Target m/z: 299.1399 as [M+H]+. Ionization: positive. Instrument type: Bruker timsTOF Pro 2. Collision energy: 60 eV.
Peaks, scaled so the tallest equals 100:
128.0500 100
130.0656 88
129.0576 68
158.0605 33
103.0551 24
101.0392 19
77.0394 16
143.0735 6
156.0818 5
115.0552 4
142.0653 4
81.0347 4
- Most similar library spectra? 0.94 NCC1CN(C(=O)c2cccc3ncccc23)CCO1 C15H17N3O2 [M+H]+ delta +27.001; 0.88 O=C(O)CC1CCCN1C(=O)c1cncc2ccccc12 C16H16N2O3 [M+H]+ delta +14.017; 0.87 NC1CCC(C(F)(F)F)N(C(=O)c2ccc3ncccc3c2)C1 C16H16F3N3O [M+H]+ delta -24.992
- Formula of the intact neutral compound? C17H18N2O3
- Which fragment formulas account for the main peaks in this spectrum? 158.0605 C10H8NO+, 130.0656 C9H8N+, 129.0576 C9H7N+, 128.0500 C9H6N+, 81.0347 C5H5O+, 77.0394 C6H5+
- Which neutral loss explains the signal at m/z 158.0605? C7H11NO2
- What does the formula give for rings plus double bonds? 10
- Structure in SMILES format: O=C(c1cnc2ccccc2c1)N1CCOCC12CCOC2
